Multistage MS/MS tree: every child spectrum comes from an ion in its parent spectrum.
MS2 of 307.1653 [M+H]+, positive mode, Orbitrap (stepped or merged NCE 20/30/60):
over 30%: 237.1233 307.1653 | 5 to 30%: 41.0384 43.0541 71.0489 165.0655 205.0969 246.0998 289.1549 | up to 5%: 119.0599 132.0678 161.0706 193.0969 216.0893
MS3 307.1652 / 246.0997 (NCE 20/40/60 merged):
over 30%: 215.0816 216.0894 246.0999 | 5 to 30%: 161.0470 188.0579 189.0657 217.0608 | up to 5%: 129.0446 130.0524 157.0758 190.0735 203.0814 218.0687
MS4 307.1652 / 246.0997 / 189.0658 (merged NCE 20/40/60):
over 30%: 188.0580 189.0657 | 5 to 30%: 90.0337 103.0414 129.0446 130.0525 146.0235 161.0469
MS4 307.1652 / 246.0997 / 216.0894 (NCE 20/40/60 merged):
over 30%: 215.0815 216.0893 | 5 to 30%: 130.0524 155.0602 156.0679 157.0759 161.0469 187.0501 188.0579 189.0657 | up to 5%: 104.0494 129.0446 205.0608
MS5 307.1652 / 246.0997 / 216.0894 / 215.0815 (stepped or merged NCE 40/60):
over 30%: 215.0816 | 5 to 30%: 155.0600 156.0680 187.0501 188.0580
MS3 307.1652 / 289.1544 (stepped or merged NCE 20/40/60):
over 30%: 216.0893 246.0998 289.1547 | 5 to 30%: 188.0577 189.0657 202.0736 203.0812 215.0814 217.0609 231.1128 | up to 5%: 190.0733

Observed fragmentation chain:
C16H23N2O4+, minus C3H9O gives C13H14N2O3+, minus C3H5O gives C10H9N2O2+
C16H23N2O4+, minus C3H9O gives C13H14N2O3+, minus CH2O gives C12H12N2O2+, minus H gives C12H11N2O2+
C16H23N2O4+, minus H2O gives C16H21N2O3+
{"formula": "C16H22N2O4", "smiles": "CCCC(=O)Nc1cc(C(=O)OC)ccc1N1CCOCC1", "name": "methyl 3-(butyrylamino)-4-(4-morpholinyl)benzoate"}
